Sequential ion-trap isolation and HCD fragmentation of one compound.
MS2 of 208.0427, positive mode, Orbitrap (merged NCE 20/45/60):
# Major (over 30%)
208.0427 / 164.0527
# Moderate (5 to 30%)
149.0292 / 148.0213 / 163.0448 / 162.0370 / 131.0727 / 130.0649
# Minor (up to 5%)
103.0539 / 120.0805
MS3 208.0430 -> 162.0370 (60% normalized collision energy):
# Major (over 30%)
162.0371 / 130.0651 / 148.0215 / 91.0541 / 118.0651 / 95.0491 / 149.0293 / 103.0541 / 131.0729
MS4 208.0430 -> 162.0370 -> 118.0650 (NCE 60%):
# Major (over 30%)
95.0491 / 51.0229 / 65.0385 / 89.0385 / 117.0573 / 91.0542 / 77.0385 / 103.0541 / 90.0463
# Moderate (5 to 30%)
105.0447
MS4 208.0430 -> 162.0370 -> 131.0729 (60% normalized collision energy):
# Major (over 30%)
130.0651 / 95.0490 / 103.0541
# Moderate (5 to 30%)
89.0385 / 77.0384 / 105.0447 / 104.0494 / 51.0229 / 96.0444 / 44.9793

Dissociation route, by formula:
C10H10NO2S+ -(CH2O2)-> C9H8NS+ -(CS)-> C8H8N+
- What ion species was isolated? [M+H]+
- Deduce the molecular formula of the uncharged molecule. C10H9NO2S
- Structure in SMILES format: Cc1ccnc2sc(C(=O)O)c(C)c12
